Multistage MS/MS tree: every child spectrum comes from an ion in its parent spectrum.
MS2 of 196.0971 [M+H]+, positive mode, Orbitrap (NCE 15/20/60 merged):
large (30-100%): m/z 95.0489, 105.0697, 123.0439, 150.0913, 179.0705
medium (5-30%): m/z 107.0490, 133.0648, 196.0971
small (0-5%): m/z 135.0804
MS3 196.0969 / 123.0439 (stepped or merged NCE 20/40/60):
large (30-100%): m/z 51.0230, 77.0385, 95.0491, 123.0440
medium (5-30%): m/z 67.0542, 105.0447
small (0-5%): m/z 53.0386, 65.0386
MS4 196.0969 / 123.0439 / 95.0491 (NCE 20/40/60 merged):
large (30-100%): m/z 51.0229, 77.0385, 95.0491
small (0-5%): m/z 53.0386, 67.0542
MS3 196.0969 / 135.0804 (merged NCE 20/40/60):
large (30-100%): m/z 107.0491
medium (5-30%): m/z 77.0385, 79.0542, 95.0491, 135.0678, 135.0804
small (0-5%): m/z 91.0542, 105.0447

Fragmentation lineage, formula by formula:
C10H14NO3+, minus CH3NO2 gives C9H11O+
formula: C10H13NO3
smiles: CC(N)(Cc1ccc(O)cc1)C(=O)O
name: Metyrosine
